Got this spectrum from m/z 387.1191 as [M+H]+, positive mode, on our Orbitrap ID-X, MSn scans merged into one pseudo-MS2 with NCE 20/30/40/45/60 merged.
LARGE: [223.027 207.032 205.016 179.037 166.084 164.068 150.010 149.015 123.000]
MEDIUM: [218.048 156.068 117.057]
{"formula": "C17H18ClF3N4O", "precursor_ion": "C17H19ClF3N4O+", "fragments": "207.032 C10H8ClN2O+; 205.016 C10H6ClN2O+; 179.037 C9H8ClN2+; 166.084 C7H11F3N+; 164.068 C7H9F3N+", "groups": "amide, tertiary amine, benzene ring, pyrrolidine, pyrazole, trifluoromethyl, aryl chloride", "smiles": "O=C(NCC1CCN(CC(F)(F)F)C1)c1cc(-c2ccccc2Cl)n[nH]1"}
